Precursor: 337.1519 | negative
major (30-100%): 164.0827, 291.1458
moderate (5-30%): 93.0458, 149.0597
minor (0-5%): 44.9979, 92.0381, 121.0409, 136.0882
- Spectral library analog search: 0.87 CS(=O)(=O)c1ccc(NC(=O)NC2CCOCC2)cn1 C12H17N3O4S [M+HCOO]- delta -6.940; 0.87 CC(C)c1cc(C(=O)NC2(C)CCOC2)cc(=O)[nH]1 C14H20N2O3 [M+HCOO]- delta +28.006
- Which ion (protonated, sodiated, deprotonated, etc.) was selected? [M+HCOO]-
- Anyone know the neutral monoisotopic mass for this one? 292.1535
- Molecular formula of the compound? C14H20N4O3
- Molecular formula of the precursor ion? C15H21N4O5-
- Assigned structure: CN(C)C(=O)c1cc(NC(=O)NC2(C)CCOC2)ccn1
- Which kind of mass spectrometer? Orbitrap ID-X
- Which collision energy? NCE 15/20/60 merged
